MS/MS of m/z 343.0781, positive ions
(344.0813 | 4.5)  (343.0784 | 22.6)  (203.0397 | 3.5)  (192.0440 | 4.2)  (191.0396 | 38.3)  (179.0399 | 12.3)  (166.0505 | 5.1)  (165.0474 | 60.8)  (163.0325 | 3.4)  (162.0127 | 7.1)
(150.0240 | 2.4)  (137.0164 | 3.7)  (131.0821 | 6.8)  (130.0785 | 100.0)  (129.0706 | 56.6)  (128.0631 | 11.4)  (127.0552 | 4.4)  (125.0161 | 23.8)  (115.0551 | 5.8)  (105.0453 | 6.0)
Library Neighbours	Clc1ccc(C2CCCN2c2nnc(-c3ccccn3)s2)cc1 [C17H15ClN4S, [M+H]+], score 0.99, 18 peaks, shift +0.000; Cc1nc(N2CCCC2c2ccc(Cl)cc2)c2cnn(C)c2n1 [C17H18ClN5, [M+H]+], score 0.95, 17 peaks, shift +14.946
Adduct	[M+H]+
Candidate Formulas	C17H15ClN4S (+0.7 ppm), C7H15F4N4O5P (-2.3 ppm), C11H16F6O3S (-4.7 ppm), C15H19O5PS (+5.1 ppm); 111 CHNOPSFCl formulas within 10 ppm
Formula	C17H15ClN4S
Rdbe	12
Smiles	Clc1cccc(C2CCCN2c2nnc(-c3ccccn3)s2)c1
Instrument	Bruker timsTOF Pro 2
Collision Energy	40 eV
Ccs	177.6
